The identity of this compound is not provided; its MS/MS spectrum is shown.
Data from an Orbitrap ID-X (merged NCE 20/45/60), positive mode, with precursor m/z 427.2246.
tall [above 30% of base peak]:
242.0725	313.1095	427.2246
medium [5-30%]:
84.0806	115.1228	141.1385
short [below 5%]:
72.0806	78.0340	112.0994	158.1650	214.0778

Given [M+H]+, one obtains M = 427.2246 - 1.0073 = 426.2173 Da.
Even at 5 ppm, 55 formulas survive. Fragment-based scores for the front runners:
C25H26N6O +1.2 ppm, 100%
C22H27FN6O2 -1.5 ppm, 100%
C23H31N4O2P -2.7 ppm, 100%
C13H30N8O8 -3.1 ppm, 99%
Fragment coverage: C22H27FN6O2 equals C25H26N6O. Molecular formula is C22H27FN6O2 (-1.5 ppm, RDBE 12).
Working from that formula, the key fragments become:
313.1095 C16H14FN4O2+, loss of C6H14N2
242.0725 C13H9FN3O+, loss of C9H19N3O
214.0778 C12H9FN3+, loss of C10H19N3O2
141.1385 C8H17N2+, loss of C14H11FN4O2
115.1228 C6H15N2+, loss of C16H13FN4O2
84.0806 C5H10N+, loss of C17H18FN5O2
It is N-[2-(4-ETHYLPIPERAZIN-1-YL)ETHYL]-2-[3-(4-FLUOROPHENYL)-2-OXO-1H,2H,3H-IMIDAZO[4,5-B]PYRIDIN-1-YL]ACETAMIDE, C22H27FN6O2; SMILES string CCN1CCN(CCNC(=O)Cn2c(=O)n(-c3ccc(F)cc3)c3ncccc32)CC1.
